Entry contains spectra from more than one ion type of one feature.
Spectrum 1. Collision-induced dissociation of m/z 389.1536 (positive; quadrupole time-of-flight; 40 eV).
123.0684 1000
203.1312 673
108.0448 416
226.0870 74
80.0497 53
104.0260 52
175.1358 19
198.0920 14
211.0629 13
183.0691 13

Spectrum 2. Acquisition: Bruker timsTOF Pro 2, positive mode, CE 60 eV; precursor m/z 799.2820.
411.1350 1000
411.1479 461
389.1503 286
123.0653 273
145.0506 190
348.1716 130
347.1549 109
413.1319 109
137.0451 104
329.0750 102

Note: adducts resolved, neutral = 388.1463 from 389.1536 as [M+H]+; 388.1464 from 799.2820 as [2M+Na]+.
FORMULA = C20H24N2O4S
FRAGMENTS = from the [2M+Na]+ precursor, 411.1350 C20H24N2NaO4S+
SMILES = COc1ccccc1NS(=O)(=O)c1ccc(C(=O)N2CCCCCC2)cc1
